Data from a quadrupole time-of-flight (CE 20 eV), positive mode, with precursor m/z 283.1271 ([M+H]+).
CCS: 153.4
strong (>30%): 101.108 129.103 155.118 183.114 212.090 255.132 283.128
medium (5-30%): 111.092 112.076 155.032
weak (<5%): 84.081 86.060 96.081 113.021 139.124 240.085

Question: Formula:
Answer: C11H17F3N2O3
Question: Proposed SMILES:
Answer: CC1C(=O)NCCCN1C(=O)CCOCC(F)(F)F
